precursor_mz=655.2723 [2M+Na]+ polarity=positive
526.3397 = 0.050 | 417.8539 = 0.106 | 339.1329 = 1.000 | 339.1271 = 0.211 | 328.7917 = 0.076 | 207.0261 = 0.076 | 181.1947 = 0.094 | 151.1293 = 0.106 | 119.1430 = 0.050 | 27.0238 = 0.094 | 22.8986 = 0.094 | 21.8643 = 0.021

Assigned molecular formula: C17H20N2O4
What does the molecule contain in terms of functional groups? ester, amide, benzene ring
Candidate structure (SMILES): CCOC(=O)CN(Cc1ccc(C)cc1)C(=O)c1cc(C)on1
Instrument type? Bruker timsTOF Pro 2
Collision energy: 20 eV
Collision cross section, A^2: 247.7
